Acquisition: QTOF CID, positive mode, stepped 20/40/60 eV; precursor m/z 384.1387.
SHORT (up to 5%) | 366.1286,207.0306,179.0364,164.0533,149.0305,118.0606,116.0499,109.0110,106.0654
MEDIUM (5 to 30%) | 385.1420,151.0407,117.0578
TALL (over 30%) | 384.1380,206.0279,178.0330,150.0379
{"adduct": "[M+H]+", "formula": "C20H21N3O3S", "smiles": "O=C(CN1C(=O)CSc2ccccc21)Nc1ccccc1N1CCOCC1"}
